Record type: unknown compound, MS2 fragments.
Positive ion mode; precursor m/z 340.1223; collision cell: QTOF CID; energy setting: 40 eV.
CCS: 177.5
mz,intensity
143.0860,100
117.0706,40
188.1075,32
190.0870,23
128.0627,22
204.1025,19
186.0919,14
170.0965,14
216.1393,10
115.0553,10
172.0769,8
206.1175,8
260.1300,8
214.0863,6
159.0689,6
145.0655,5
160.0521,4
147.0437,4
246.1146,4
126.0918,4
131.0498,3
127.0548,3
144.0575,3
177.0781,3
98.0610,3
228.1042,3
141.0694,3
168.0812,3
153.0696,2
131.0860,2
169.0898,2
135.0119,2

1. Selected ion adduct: [M+H]+
2. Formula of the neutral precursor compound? C16H21NO5S
3. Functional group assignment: carboxylic acid, amide, benzene ring, piperidine
4. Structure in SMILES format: CC(C(=O)N1CCC(c2ccccc2C(=O)O)CC1)S(C)(=O)=O
